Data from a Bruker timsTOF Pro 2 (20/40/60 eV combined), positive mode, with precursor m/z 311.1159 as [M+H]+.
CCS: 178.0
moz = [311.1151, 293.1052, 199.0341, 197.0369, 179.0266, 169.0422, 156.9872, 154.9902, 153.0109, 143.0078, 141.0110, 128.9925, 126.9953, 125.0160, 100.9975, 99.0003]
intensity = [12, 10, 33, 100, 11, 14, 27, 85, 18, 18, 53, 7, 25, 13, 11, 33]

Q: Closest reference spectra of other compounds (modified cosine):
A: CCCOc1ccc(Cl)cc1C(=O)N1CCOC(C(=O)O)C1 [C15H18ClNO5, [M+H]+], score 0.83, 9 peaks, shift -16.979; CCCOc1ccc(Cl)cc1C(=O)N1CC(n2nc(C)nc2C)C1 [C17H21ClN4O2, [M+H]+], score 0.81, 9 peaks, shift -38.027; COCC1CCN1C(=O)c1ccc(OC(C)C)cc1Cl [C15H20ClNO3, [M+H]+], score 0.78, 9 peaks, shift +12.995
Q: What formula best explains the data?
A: C15H19ClN2O3
Q: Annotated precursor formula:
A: C15H20ClN2O3+
Q: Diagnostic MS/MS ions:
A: 125.0160 = chlorobenzyl
Q: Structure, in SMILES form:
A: C1CC(=O)NC1CNC(=O)c1cc(Cl)ccc1OCCC
Q: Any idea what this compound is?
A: 5-chloro-N-[(5-oxopyrrolidin-2-yl)methyl]-2-propoxybenzamide
